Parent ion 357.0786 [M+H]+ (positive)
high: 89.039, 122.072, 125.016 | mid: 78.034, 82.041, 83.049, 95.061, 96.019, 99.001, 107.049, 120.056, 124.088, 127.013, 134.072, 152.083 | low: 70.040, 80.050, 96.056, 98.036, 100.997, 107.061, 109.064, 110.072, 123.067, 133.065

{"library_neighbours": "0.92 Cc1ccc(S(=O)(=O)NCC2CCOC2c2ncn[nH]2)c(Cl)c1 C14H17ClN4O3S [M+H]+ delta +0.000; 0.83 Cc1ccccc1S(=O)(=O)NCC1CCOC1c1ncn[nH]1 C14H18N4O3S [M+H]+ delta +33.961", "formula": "C14H17ClN4O3S", "fragments": "124.088 C6H10N3+; 120.056 C6H6N3+; 110.072 C5H8N3+; 96.019 C3H2N3O+; 89.039 C7H5+; 83.049 C5H7O+; 82.041 C3H4N3+; 78.034 C5H4N+", "groups": "sulfonamide; benzene ring; aryl chloride", "smiles": "C1(CNS(=O)(=O)c2c(C)cccc2Cl)CCOC1c1ncn[nH]1", "instrument": "Bruker timsTOF Pro 2", "collision_energy": "60 eV", "ccs": "175.2"}
